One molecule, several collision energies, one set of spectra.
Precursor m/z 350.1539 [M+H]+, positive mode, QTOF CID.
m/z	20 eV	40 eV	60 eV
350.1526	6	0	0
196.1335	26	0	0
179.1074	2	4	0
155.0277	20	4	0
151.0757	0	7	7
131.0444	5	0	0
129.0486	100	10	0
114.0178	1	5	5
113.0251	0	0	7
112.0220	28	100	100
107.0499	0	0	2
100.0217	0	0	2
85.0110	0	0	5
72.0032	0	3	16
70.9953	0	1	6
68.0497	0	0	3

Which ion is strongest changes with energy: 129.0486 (C5H9N2S+) at the low end, 112.0220 (C5H6NS+) at the high end.
{"fragments": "196.1335 C11H18NO2+, 155.0277 C6H7N2OS+, 129.0486 C5H9N2S+, 112.0220 C5H6NS+", "formula": "C17H23N3O3S", "smiles": "O=C(NCCCc1ccc(OC)c(OC)c1)NCc1nc(C)cs1"}
